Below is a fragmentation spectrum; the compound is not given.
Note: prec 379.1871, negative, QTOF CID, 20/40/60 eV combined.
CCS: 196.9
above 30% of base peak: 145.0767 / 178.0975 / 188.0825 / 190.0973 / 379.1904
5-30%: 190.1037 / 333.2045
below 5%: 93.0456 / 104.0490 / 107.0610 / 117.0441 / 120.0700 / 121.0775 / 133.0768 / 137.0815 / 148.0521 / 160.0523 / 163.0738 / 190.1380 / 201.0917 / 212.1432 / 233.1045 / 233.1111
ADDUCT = [M-H]-
FORMULA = C20H24N6O2
GROUPS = amide; pyridine; pyrrolidine; imidazole
SMILES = CCc1cn2c(C(=O)N3CCC(C4CC4)C3c3n[nH]c(=O)n3C)cccc2n1
